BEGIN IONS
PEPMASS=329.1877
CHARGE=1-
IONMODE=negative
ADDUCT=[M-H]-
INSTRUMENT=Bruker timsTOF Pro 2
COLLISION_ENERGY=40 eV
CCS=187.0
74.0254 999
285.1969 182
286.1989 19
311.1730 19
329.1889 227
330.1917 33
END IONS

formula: C19H26N2O3
fragments: 285.1969 C18H25N2O-, 74.0254 C2H4NO2-
smiles: C(NC(=O)CN1CCCC2(CCCCc3ccccc32)C1)C(=O)O
